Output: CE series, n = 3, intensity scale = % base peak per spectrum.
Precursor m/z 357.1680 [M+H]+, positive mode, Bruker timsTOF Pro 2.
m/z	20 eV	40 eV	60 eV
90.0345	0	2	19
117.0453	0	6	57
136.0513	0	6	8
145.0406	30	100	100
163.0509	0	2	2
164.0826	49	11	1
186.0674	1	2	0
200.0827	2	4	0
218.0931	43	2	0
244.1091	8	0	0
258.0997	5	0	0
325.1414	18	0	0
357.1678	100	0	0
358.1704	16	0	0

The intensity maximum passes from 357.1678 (C17H21N6O3+) at low energy to 145.0406 (C8H5N2O+) at high energy.
What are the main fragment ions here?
325.1414 C16H17N6O2+; 218.0931 C11H12N3O2+; 164.0826 C8H10N3O+; 145.0406 C8H5N2O+; 117.0453 C7H5N2+
Best-fit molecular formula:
C17H20N6O3
Structure, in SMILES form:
CCn1c(C2CC(OC)CN2C(=O)c2cn3ccccc3n2)n[nH]c1=O
